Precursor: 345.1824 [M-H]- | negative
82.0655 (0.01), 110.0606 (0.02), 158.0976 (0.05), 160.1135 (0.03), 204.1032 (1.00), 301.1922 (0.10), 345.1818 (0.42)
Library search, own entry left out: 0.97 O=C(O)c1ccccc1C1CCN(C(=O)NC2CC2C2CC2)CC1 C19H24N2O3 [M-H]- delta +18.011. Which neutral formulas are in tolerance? C19H26N2O4 (+1.2 ppm), C20H22N6 (-2.7 ppm), C16H30ClF3O2 (+3.0 ppm), C19H26F4O (-6.6 ppm), C16H30N2O4S (-8.5 ppm); 39 CHNOPSFCl formulas within 10 ppm. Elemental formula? C19H26N2O4. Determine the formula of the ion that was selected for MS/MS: C19H25N2O4-. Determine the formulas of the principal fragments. 301.1922 C18H25N2O2-; 204.1032 C12H14NO2-; 158.0976 C11H12N-. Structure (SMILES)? O=C(O)c1ccccc1C1CCN(C(=O)NCCC2CCOC2)CC1. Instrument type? Bruker timsTOF Pro 2. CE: stepped 20/40/60 eV. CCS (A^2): 198.0.
